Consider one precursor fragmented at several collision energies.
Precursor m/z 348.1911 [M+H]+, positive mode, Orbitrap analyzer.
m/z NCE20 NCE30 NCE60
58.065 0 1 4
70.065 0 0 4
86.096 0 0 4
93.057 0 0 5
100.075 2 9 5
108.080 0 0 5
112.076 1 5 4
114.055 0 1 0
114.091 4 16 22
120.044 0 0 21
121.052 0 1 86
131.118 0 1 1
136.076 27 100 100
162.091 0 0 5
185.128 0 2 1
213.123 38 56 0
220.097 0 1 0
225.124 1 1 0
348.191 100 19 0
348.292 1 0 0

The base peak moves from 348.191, C18H26N3O4+, at the lowest energy to 136.076, C8H10NO+, at the highest.
formula: C18H25N3O4
smiles: COc1ccccc1N1CC(C(=O)NCC2CN(C)CCO2)CC1=O
